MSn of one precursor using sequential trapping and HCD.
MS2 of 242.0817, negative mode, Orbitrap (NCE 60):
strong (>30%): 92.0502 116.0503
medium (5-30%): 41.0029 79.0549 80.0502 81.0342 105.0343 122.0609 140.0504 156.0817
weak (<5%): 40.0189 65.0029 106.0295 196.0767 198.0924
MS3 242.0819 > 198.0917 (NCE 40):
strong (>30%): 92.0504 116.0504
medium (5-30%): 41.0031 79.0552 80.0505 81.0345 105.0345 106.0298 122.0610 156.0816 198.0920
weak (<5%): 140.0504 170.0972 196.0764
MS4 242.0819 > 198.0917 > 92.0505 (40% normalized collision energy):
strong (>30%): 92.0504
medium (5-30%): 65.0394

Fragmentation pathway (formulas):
C14H12NO3- -(CO2)-> C13H12NO- -(C7H6O)-> C6H6N-
1. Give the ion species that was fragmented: [M-H]-
2. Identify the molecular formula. C14H13NO3
3. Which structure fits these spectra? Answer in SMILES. c1ccc(-n2c(C)c(C(=O)O)c(C)cc2=O)cc1
